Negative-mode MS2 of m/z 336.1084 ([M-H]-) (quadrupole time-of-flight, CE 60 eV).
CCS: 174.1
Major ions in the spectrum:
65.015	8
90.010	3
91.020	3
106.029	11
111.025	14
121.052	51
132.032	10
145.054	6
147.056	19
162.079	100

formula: C15H14F3N5O
smiles: Cc1nc(NCc2c(F)cccc2OC(F)F)c2cnn(C)c2n1
